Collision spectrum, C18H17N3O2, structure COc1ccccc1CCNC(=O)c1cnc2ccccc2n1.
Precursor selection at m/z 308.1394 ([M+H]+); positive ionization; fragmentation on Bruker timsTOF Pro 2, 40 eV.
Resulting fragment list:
#mz  I(rel)
105.0707  100
135.0813  87
129.0455  30
79.0544  26
103.0548  24
120.0576  14
77.0388  14
102.0343  3
91.0546  3
